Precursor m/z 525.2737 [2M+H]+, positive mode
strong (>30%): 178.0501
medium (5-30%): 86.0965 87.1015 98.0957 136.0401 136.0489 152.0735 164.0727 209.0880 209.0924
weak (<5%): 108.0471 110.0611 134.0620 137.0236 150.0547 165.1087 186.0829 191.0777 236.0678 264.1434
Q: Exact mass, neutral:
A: 262.1317
Q: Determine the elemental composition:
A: C14H18N2O3
Q: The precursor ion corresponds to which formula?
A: C28H37N4O6+
Q: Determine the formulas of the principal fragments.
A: 164.0727 C9H10NO2+; 136.0401 C7H6NO2+; 86.0965 C5H12N+
Q: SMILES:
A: CC(=O)Nc1ccc(O)c(C(=O)N(C)CC2CC2)c1
Q: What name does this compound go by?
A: N-(cyclopropylmethyl)-5-acetamido-2-hydroxy-N-methylbenzamide
Q: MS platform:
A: Bruker timsTOF Pro 2
Q: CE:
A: 60 eV
Q: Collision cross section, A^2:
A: 220.7
